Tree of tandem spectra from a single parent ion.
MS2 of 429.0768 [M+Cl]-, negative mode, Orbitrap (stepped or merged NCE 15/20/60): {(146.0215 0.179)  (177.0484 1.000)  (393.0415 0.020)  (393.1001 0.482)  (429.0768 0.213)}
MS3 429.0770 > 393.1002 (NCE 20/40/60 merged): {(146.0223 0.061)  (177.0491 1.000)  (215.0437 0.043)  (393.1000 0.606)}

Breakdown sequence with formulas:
C18H17ClF3N4OS- -(ClH)-> C18H16F3N4OS-
1. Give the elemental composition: C18H17F3N4OS
2. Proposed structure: Cc1nn(CCNC(=O)c2ccc(C(F)(F)F)nc2)c(C)c1-c1ccsc1
